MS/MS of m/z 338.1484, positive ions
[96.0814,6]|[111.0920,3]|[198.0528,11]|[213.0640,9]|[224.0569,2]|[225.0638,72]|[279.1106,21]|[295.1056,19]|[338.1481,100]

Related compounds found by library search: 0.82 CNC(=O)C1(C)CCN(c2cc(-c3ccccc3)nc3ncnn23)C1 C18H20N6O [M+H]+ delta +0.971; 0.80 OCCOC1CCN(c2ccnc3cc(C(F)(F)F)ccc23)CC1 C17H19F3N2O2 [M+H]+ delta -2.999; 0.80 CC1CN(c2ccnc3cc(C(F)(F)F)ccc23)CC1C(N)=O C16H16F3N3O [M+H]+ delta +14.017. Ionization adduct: [M+H]+. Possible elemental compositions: C7H19F4N9S (-2.7 ppm), C17H18F3N3O (+2.7 ppm), C9H17F2N9O3 (-3.3 ppm); 50 CHNOPSFCl formulas within 10 ppm. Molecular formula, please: C17H18F3N3O. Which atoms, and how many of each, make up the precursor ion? C17H19F3N3O+. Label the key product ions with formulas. 295.1056 C15H14F3N2O+; 279.1106 C15H14F3N2+; 225.0638 C11H8F3N2+. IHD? 9. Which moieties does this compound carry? amide, benzene ring, pyridine, pyrrolidine, trifluoromethyl. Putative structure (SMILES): CNC(=O)C1(C)CCN(c2ccnc3cc(C(F)(F)F)ccc23)C1. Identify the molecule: N,3-dimethyl-1-[7-(trifluoromethyl)quinolin-4-yl]pyrrolidine-3-carboxamide. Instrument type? Bruker timsTOF Pro 2. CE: 40 eV. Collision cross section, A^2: 177.8.
